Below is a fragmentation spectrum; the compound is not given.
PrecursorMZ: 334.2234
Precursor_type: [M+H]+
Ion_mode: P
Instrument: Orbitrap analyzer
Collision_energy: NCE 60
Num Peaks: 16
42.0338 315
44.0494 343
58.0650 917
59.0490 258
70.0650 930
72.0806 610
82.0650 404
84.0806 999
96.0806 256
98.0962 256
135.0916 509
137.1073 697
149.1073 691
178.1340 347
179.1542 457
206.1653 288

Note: [M+H]+ assumed; M = 334.2234 - 1.0073 = 333.2161 Da.
6 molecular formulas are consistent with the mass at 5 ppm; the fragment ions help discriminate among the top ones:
C17H35NOS2 +0.4 ppm, 64%
C17H27N5O2 -1.1 ppm, 100%
C12H28ClN9 +1.5 ppm, 75%
C16H31NO6 +3.0 ppm, 64%
C14H28FN5O3 -4.5 ppm, 78%
C17H27N5O2 was retained as the molecular formula: -1.1 ppm, RDBE 7, best fragment agreement.
Can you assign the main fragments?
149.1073 C9H13N2+, loss of C8H15N3O2
137.1073 C8H13N2+, loss of C9H15N3O2
135.0916 C8H11N2+, loss of C9H17N3O2
84.0806 C5H10N+, loss of C12H18N4O2
72.0806 C4H10N+, loss of C13H18N4O2
70.0650 C4H8N+, loss of C13H20N4O2
58.0650 C3H8N+, loss of C14H20N4O2
What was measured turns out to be COC(C)c1noc(CN2CCCN(C3CCC(C#N)C3)CC2)n1, i.e. C17H27N5O2.
